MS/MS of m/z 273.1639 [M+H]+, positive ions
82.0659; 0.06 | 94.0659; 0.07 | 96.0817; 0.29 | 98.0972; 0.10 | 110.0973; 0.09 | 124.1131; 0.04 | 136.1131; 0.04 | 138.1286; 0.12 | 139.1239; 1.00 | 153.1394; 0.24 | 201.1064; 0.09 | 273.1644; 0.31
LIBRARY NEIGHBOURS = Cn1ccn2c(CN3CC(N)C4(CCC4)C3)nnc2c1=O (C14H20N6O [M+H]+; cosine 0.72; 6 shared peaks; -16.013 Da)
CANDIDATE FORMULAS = C13H24N2O2S (+2.8 ppm), C10H23ClF2N4 (-4.8 ppm), C10H22F2N2O4 (+6.8 ppm), C15H22F2O2 (-7.9 ppm), C14H25O3P (+9.2 ppm); 11 CHNOPSFCl formulas within 10 ppm
FORMULA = C13H24N2O2S
PRECURSOR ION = C13H25N2O2S+
FRAGMENTS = 201.1064 C9H17N2OS+, 153.1394 C9H17N2+, 139.1239 C8H15N2+, 138.1286 C9H16N+, 110.0973 C7H12N+, 98.0972 C6H12N+, 96.0817 C6H10N+, 94.0659 C6H8N+
SMILES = CC1CC2(CCNCC2)CN1S(=O)(=O)C1(C)CC1
NAME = 3-methyl-2-[(1-methylcyclopropyl)sulfonyl]-2,8-diazaspiro[4.5]decane
INSTRUMENT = Bruker timsTOF Pro 2
COLLISION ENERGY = 40 eV
CCS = 167.8
